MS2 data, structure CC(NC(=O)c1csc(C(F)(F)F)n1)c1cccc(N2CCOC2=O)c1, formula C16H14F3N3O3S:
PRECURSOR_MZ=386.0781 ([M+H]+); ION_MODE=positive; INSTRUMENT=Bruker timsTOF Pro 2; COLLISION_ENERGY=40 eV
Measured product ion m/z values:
- ABUNDANT, > 30 %: 118.065 [C8H8N+] / 146.097 / 190.087
- LESS ABUNDANT, 5–30 %: 91.055 / 105.070 [C8H9+] / 117.058 [C8H7N+] / 130.065 [C9H8N+] / 131.073 [C9H9N+] / 144.081 / 172.076 [C11H10NO+] / 179.973 [C5HF3NOS+]
- LOW ABUNDANCE, ≤ 5 %: 104.062 / 129.070 [C10H9+]
